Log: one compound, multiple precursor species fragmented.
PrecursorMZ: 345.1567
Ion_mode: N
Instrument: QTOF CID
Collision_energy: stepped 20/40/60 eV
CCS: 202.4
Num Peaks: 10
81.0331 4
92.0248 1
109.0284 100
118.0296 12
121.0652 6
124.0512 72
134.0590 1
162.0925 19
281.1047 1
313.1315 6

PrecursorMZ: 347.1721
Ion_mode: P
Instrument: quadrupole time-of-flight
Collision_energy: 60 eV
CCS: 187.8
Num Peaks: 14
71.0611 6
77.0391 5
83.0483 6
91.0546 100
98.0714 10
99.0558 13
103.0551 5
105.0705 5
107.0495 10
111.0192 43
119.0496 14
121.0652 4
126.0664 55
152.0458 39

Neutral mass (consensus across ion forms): 346.1640 from 345.1567 as [M-H]-; 346.1648 from 347.1721 as [M+H]+
- Chemical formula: C17H22N4O4
- Can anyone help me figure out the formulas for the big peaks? from the [M-H]- precursor, 313.1315 C16H17N4O3-, 162.0925 C10H12NO-, 124.0512 C5H6N3O-, 121.0652 C8H9O-
- Which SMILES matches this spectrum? CCOc1ccc(C(COC)NC(=O)Nc2cncnc2OC)cc1
